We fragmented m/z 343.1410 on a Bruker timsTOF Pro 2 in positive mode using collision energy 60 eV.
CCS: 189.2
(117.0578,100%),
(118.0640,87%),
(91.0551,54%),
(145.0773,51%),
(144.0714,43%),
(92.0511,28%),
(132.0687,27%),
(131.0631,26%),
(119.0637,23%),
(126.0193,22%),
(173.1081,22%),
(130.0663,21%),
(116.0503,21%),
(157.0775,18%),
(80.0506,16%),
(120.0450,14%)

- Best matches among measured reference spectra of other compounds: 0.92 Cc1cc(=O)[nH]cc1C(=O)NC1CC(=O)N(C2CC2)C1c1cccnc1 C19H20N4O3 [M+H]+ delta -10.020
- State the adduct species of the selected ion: [M+H]+
- Mass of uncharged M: 342.1328
- Formulas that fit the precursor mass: C12H21F3N4O2S (0.0 ppm), C15H23N2O5P (-2.1 ppm), C17H18N4O4 (+2.7 ppm), C15H15FN8O (-4.6 ppm), C15H28Cl2O4 (-8.0 ppm); 65 CHNOPSFCl formulas within 10 ppm
- Elemental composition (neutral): C17H18N4O4
- Top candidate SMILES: COc1cc(C(=O)NC2CC(=O)N(C3CC3)C2c2cccnc2)on1
